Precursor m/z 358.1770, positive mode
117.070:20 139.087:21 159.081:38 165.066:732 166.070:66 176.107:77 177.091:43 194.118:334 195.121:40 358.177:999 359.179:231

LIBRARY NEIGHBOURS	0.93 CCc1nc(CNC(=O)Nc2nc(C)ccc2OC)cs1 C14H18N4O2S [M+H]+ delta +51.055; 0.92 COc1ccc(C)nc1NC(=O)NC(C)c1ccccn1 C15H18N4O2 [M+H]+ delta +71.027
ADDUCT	[M+H]+
FORMULA	C19H23N3O4
PRECURSOR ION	C19H24N3O4+
FRAGMENTS	194.118 C11H16NO2+; 177.091 C11H13O2+; 176.107 C11H14NO+; 165.066 C8H9N2O2+; 159.081 C11H11O+
SMILES	Cc1cc(=O)n(C)cc1NC(=O)NC(CCC(=O)O)Cc1ccccc1
INSTRUMENT	Bruker timsTOF Pro 2
COLLISION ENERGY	20 eV
CCS	185.0
